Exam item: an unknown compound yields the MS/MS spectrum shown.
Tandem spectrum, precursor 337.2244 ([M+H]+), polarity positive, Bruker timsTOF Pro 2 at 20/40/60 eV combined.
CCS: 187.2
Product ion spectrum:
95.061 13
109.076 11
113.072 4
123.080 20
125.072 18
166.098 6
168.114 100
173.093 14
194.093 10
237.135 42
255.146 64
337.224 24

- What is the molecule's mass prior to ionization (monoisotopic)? 336.2161
- Formula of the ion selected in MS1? C17H29N4O3+
- Fragment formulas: 255.146 C11H19N4O3+, 237.135 C11H17N4O2+, 173.093 C7H13N2O3+, 168.114 C8H14N3O+, 125.072 C6H9N2O+, 123.080 C8H11O+, 109.076 C6H9N2+, 95.061 C5H7N2+
- Deduce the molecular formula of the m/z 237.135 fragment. C11H17N4O2+
- For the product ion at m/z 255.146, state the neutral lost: C6H10
- Proposed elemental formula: C17H28N4O3
- Compute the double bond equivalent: 6
- Which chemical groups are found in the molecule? urea; morpholine; pyrazole
- Inferred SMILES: N(CCOC1CCCCC1)C(=O)N1CCOC(c2cnn(C)c2)C1
